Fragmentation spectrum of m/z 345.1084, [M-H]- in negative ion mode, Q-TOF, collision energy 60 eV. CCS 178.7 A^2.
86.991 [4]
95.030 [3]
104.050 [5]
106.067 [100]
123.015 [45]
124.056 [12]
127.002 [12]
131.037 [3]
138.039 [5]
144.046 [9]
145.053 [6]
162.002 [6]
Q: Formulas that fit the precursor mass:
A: C20H23ClOS (-0.4 ppm), C18H19FN2O2S (+1.6 ppm), C11H24Cl2N4O4 (-5.2 ppm), C16H23ClO6 (-7.6 ppm), C14H23Cl2F3N2 (-9.7 ppm); 90 CHNOPSFCl formulas within 10 ppm
Q: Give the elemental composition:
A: C18H19FN2O2S
Q: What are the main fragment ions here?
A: 162.002 C8H4NOS-, 145.053 C9H7NO-, 144.046 C9H6NO-, 124.056 C7H7FN-, 106.067 C7H8N-, 104.050 C7H6N-, 95.030 C6H4F-, 86.991 C3H3OS-
Q: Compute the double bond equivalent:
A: 10
Q: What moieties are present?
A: amide; thioether; benzene ring; aryl fluoride
Q: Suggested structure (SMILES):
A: Cc1ccc(NC(=O)CSCC(=O)N(C)c2ccccc2F)cc1
